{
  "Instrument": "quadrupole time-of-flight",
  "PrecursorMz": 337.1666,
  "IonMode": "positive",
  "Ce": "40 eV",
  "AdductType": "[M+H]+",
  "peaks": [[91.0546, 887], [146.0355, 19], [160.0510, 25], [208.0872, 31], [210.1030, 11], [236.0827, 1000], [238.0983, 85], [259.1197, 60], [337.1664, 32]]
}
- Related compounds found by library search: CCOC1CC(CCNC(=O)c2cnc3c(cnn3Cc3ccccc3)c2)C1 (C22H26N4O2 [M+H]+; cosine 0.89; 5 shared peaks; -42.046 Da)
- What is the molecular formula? C19H20N4O2
- Which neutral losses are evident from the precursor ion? C6H6 (benzene) to 259.1197
- Proposed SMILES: O=C(NCC1CCCO1)c1cnc2c(cnn2Cc2ccccc2)c1
